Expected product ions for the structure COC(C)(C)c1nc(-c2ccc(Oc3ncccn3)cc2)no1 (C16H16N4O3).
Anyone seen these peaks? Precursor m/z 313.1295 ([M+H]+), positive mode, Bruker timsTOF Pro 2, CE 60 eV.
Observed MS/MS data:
mass | 73.0661 | 97.0410 | 101.0393 | 102.0352 | 116.0506 | 128.0504 | 130.0421 | 130.0658 | 142.0538 | 143.0611 | 153.0460 | 155.0614 | 170.0724 | 171.0562 | 198.0673
Relative intensity | 4 | 5 | 3 | 27 | 9 | 9 | 6 | 3 | 6 | 6 | 5 | 100 | 10 | 13 | 17
ion | C4H9O+ | C4H5N2O+ | - | - | - | - | - | - | C9H6N2+ | C9H7N2+ | C10H5N2+ | C10H7N2+ | - | C10H7N2O+ | -
Ion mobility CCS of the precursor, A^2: 187.4
